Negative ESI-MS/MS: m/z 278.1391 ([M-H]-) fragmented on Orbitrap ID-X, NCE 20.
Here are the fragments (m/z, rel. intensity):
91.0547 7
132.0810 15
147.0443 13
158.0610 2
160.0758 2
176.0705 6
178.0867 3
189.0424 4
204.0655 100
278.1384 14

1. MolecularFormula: C15H21NO4
2. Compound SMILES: CN(C(=O)OC(C)(C)C)C(Cc1ccccc1)C(=O)O
3. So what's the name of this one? Boc-N-Me-Phe-OH
